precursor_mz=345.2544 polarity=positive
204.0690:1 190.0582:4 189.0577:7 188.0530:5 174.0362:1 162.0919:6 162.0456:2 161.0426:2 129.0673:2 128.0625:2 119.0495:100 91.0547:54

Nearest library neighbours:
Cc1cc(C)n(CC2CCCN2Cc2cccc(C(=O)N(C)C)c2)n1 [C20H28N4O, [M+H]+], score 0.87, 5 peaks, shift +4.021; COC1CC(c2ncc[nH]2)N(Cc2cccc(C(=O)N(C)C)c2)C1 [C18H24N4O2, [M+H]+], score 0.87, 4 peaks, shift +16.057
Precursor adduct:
[M+H]+
Possible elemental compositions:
C21H32N2O2 (+2.2 ppm), C16H30F2N6 (-8.4 ppm), C26H32 (-9.5 ppm), C17H28N8 (+10.0 ppm); 15 CHNOPSFCl formulas within 10 ppm
Proposed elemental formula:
C21H32N2O2
Major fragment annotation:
162.0919 C10H12NO+; 119.0495 C8H7O+; 91.0547 C7H7+
SMILES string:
CN(C)C(=O)c1cccc(CN2CCCC2C2CCCCC2(C)O)c1
Which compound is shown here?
3-{[2-(2-hydroxy-2-methylcyclohexyl)pyrrolidin-1-yl]methyl}-N,N-dimethylbenzamide
MS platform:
Bruker timsTOF Pro 2
Energy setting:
60 eV
CCS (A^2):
181.0
